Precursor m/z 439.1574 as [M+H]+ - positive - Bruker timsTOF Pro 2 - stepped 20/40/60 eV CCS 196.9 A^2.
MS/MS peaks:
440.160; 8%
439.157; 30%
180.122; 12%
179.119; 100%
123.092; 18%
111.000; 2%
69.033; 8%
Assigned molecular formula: C20H27ClN4O3S. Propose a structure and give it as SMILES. Cc1nn(CC(C)C(=O)N2CCN(S(=O)(=O)c3ccc(Cl)cc3)CC2)c(C)c1C.
